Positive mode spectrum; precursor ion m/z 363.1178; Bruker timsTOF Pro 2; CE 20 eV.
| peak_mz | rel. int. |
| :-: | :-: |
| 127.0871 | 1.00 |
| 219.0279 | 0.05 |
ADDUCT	[M+H]+
CANDIDATE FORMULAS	C12H19ClN6O5 (-0.1 ppm), C18H19FN2O3S (+1.3 ppm), C18H16F2N2O4 (+7.5 ppm); 120 CHNOPSFCl formulas within 10 ppm
FORMULA	C18H19FN2O3S
FRAGMENTS	219.0279 C12H8FOS+; 127.0871 C6H11N2O+
SMILES	Cc1cc(C(=O)NCCCN2CCOC2=O)sc1-c1ccc(F)cc1
